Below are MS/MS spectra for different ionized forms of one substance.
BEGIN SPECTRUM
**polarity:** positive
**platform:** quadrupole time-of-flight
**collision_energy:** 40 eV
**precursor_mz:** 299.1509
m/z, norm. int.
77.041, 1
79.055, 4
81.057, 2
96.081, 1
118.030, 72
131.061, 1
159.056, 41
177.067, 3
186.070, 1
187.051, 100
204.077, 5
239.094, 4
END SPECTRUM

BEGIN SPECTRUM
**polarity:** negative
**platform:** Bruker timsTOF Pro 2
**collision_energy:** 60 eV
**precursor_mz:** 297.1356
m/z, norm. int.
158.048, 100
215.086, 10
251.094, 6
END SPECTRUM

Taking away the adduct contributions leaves 298.1436 from 299.1509 as [M+H]+, 298.1429 from 297.1356 as [M-H]-.
- Formula: C16H18N4O2
- Write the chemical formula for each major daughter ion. from the [M+H]+ precursor, 239.094 C13H11N4O+, 204.077 C10H10N3O2+, 187.051 C10H7N2O2+, 159.056 C9H7N2O+, 79.055 C6H7+
- Annotated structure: Cc1nc2cc(C(=O)N3CC4CCC4(N)C3)ccc2c(=O)[nH]1
